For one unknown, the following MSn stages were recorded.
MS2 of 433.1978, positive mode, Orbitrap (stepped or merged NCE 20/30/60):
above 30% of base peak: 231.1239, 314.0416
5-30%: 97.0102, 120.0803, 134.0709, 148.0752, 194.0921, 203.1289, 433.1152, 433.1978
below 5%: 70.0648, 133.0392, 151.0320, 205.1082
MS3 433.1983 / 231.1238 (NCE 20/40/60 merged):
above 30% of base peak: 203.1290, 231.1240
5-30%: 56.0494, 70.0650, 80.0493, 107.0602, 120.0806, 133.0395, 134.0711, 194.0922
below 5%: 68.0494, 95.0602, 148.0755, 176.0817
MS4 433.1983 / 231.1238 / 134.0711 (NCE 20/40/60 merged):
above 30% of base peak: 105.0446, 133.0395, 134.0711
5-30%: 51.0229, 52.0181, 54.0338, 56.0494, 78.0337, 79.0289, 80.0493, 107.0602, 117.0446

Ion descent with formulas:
C23H25N6O3+, minus C11H10N2O2 gives C12H15N4O+, minus C5H7NO gives C7H8N3+
Fragmented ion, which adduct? [M+H]+
What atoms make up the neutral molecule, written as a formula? C23H24N6O3
Identify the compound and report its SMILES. COc1ccccc1-c1ccc(=O)n(C2CN(C(=O)c3ccc(N4CCCC4)nn3)C2)n1
